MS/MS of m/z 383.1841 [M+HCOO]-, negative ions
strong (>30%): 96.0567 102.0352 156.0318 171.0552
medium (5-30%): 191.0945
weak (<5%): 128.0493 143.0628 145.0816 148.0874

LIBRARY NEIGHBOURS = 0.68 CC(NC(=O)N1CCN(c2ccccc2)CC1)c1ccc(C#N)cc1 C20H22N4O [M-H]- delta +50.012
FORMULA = C18H22N6O
SMILES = CCc1nc2n(n1)CCCC2NC(=O)NC(C)c1cccc(C#N)c1
INSTRUMENT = Bruker timsTOF Pro 2
COLLISION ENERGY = 40 eV
CCS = 199.1
